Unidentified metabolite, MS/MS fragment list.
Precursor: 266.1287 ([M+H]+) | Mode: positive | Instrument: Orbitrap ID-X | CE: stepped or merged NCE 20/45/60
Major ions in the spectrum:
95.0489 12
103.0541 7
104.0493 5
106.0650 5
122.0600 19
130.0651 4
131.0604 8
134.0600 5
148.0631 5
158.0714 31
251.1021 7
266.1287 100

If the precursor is [M+H]+, then M = 266.1287 - 1.0073 = 265.1214 Da.
Mass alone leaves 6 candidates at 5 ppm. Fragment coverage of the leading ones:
C8H16F5N3O +0.3 ppm, 29%
C16H15N3O -0.3 ppm, 93%
C8H17ClFN7 -1.4 ppm, 33%
C13H16FN3O2 -4.6 ppm, 93%
Result: C16H15N3O (-0.3 ppm, RDBE 11). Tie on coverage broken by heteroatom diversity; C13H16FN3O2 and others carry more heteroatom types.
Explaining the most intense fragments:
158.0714 C9H8N3+, loss of C7H8O
122.0600 C7H8NO+, loss of C9H8N2
106.0650 C7H8N+, loss of C9H8N2O
104.0493 C7H6N+, loss of C9H10N2O
95.0489 C6H7O+, loss of C10H9N3
Everything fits COc1ccc(Nc2ccn(-c3ccccc3)n2)cc1, a C16H15N3O molecule.
